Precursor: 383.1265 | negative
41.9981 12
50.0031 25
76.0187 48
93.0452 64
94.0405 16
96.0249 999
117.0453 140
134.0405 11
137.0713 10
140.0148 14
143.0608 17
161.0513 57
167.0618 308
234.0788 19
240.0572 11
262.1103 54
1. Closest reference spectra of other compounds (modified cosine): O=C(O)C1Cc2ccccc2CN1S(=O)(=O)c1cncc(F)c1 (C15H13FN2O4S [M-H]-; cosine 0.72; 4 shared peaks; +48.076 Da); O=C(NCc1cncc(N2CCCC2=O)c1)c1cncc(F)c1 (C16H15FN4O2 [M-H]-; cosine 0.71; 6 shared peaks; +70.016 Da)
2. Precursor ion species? [M-H]-
3. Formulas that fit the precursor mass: C23H19F3O2 (+0.2 ppm), C18H17FN6O3 (-2.2 ppm), C26H21FS (-2.7 ppm), C12H22ClF5N4O2 (-3.6 ppm), C16H16F4N6O (+4.2 ppm); 66 CHNOPSFCl formulas within 5 ppm
4. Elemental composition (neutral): C18H17FN6O3
5. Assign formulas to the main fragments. 161.0513 C9H6FN2-; 117.0453 C7H5N2-; 96.0249 C5H3FN-
6. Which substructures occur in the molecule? carboxylic acid, amide, pyridine, aryl fluoride
7. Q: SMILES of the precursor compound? CCN(CCc1cn(-c2cncc(C(=O)O)c2)nn1)C(=O)c1cncc(F)c1
8. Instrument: Orbitrap ID-X
9. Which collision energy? NCE 60
